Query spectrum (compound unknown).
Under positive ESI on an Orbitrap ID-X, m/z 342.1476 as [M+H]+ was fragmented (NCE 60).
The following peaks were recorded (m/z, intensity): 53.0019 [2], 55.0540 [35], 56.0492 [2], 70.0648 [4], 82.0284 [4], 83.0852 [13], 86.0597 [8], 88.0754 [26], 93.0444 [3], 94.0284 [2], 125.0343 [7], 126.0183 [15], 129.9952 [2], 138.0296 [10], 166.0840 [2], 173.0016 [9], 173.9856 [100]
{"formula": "C15H23N3O4S", "smiles": "O=C(NC1CCCCC1)c1cc(S(=O)(=O)N2CCOCC2)c[nH]1"}
